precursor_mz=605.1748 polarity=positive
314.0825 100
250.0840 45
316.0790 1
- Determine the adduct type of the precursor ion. [2M+Na]+
- Molecular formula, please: C15H17NO3S
- Which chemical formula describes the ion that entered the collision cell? C30H34N2NaO6S2+
- Please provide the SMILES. CS(=O)C1(CNC(=O)c2cc3ccccc3o2)CCC1
- Which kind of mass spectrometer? Bruker timsTOF Pro 2
- Which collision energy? 40 eV
- Collision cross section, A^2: 246.7
